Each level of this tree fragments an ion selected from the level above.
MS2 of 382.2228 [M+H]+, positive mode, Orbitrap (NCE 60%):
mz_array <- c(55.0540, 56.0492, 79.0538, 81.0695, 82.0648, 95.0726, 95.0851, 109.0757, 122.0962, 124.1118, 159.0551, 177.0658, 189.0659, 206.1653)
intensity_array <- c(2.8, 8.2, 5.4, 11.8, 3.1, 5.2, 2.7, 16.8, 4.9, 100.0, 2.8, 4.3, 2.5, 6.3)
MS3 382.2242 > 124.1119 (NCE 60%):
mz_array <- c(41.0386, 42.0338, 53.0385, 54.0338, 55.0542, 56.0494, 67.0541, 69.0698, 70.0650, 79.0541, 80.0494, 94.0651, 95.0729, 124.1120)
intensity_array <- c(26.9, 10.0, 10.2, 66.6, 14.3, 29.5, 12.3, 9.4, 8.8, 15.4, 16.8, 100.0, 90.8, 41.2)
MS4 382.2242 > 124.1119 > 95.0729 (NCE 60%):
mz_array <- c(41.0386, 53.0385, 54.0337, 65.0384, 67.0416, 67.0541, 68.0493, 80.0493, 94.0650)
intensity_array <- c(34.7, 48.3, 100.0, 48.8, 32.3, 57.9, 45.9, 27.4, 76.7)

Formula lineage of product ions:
C21H28N5O2+ -(C13H14N4O2)-> C8H14N+ -(C2H5)-> C6H9N+
Question: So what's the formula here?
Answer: C21H27N5O2
Question: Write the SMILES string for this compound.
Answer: COc1ccc2c(=O)n(CC3CCN(CCn4cc(C)cn4)CC3)cnc2c1
